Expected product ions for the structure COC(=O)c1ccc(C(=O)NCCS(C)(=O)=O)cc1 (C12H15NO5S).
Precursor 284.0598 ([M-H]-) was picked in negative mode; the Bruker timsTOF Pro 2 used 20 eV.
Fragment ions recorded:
high (over 30%) | 78.986 [CH3O2S-]
mid (5 to 30%) | 63.963 [O2S-], 93.001 [C2H5O2S-], 178.051 [C9H8NO3-], 284.061 [C12H14NO5S-]
Ion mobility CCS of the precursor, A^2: 167.0
